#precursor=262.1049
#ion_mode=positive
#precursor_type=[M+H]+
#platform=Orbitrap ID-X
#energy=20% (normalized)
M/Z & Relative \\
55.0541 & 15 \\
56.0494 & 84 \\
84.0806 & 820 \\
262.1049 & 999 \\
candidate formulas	C12H14F3NO2 (-0.2 ppm), C10H11N7O2 (+0.8 ppm), C9H15F4NO3 (-4.5 ppm); 9 CHNOPSFCl formulas within 5 ppm
formula	C12H14F3NO2
fragments	84.0806 C5H10N+; 56.0494 C3H6N+
smiles	FC(F)(F)Oc1ccc(OC2CCNCC2)cc1
name	4-[4-(Trifluoromethoxy)phenoxy]piperidine
